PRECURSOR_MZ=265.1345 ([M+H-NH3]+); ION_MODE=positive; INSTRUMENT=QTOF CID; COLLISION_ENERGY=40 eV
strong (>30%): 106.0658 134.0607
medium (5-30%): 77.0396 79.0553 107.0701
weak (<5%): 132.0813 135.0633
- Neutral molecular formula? C17H19N3O
- What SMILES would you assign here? Cc1nc(C)ccc1C(=O)NC1Cc2ccccc2C1N
